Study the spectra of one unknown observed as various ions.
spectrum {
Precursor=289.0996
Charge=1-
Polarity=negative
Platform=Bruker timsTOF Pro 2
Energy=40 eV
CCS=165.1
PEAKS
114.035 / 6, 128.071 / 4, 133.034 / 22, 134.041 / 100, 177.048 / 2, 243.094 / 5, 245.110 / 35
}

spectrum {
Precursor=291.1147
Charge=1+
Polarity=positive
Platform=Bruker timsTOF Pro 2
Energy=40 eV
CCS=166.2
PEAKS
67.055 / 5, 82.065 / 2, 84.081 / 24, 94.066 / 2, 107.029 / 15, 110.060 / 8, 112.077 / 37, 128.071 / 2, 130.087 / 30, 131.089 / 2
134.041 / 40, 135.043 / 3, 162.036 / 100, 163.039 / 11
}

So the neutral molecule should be 290.1069 from 289.0996 as [M-H]-, 290.1074 from 291.1147 as [M+H]+.
What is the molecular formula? C15H15FN2O3
What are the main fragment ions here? from the [M+H]+ precursor, 162.036 C9H5FNO+, 134.041 C8H5FN+, 130.087 C6H12NO2+, 112.077 C6H10NO+, 84.081 C5H10N+
What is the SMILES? O=C(O)C1CCN(C(=O)c2cc3c(F)cccc3[nH]2)CC1
